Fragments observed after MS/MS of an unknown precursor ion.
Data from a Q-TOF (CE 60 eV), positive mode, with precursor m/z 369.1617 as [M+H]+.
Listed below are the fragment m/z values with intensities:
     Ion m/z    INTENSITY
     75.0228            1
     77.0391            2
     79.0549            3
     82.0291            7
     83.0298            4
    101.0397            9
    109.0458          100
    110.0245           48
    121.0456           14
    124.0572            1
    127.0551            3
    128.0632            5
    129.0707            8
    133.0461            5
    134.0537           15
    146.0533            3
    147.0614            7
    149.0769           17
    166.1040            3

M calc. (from [M+H]+): 369.1617 - 1.0073 = 368.1544 Da
formula_candidates=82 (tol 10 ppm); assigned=C21H21FN2O3; error=+2.2 ppm; rdbe=12
MS2 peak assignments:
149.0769 C10H10F+, loss of C11H12N2O3
147.0614 C10H8F+, loss of C11H14N2O3
134.0537 C9H7F+, loss of C12H15N2O3
121.0456 C8H6F+, loss of C13H16N2O3
109.0458 C7H6F+, loss of C14H16N2O3; fluorobenzyl
The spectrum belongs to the C21H21FN2O3 compound C12C(=O)N(CC(=O)NCC3(c4ccccc4F)CC3)C(=O)C1C1C=CC2C1.
